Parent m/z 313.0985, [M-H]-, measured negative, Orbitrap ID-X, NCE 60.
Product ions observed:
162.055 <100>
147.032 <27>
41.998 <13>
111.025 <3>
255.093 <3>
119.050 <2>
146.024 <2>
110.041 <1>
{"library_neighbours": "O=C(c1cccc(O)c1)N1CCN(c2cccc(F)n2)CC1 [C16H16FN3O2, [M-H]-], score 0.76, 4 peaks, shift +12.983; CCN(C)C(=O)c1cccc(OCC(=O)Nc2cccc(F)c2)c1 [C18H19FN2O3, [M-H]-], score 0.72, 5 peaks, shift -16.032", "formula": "C17H15FN2O3", "groups": "amide; lactam; benzene ring; aryl fluoride", "smiles": "O=C(COc1cccc2c1CCNC2=O)Nc1ccc(F)cc1"}
